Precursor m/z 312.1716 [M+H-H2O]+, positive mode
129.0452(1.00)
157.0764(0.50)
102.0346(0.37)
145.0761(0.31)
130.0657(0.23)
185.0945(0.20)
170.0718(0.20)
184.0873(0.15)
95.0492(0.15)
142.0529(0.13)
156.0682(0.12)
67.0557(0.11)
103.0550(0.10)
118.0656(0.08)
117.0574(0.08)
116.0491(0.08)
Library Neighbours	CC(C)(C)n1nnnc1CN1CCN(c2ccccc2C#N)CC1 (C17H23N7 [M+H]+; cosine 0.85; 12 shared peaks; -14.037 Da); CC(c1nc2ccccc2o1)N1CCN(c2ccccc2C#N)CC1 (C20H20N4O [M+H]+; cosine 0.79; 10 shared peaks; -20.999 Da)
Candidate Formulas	C18H23N3O3 (+2.9 ppm), C15H27ClF3NO (+4.7 ppm), C10H28ClN7OS (-4.8 ppm), C12H28ClN3O5 (+9.5 ppm); 34 CHNOPSFCl formulas within 10 ppm
Formula	C18H23N3O3
Precursor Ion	C18H22N3O2+
Fragments	170.0718 C10H8N3+; 157.0764 C10H9N2+; 145.0761 C9H9N2+; 129.0452 C8H5N2+; 102.0346 C7H4N+
Groups	ester; methoxy; tertiary amine; pyridine; morpholine; imidazole
Smiles	c1ccc(C(=O)OC)c2nc(CN3CCOCC3C3CCC3)cn12
Instrument	Bruker timsTOF Pro 2
Collision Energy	60 eV
Ccs	183.1
